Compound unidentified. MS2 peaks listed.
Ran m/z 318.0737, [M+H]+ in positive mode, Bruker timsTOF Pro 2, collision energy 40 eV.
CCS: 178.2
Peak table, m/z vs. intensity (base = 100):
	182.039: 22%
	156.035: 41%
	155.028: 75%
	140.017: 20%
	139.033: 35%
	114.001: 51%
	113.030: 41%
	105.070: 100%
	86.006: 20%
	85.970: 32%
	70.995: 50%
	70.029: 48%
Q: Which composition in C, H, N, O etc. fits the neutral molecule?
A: C15H15N3OS2
Q: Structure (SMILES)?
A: Cc1nc(C)c(-c2nnc(SCCc3ccccc3)o2)s1
